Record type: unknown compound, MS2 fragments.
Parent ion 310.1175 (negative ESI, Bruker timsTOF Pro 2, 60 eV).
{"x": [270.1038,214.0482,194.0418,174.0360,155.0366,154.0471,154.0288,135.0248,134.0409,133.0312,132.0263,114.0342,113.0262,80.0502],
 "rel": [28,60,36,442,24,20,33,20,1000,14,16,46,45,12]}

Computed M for [M-H]-: 310.1175 + 1.0073 = 311.1248
Formula: C15H16F3N3O, +0.7 ppm, RDBE 8 (one of 36 candidates at 10 ppm).
Top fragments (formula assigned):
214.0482 C10H7F3NO-, loss of C5H8N2
174.0360 C10H5FNO-, loss of C5H10F2N2
134.0409 C8H5FN-, loss of C7H10F2N2O
114.0342 C8H4N-, loss of C7H11F3N2O
113.0262 C8H3N-, loss of C7H12F3N2O
Candidate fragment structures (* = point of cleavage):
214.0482 *CC(=O)Nc1ccc(C(F)(F)F)c(C)c1
Conclusion: 3-(1-methyl-1H-pyrazol-4-yl)-N-[3-methyl-4-(trifluoromethyl)phenyl]propanamide, C15H16F3N3O, Cc1cc(NC(=O)CCc2cnn(C)c2)ccc1C(F)(F)F.
